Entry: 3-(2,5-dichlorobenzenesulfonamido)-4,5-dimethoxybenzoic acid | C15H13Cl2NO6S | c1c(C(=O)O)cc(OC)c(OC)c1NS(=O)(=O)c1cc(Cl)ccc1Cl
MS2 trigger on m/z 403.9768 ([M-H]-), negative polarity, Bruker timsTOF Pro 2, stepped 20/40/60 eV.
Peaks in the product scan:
strong (>30%): 403.9767
medium (5-30%): 136.0408 144.9620 180.0311 202.0071 208.9239 265.9703 293.9636 329.9409 344.9637 359.9873 388.9536
Collision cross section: 182.0
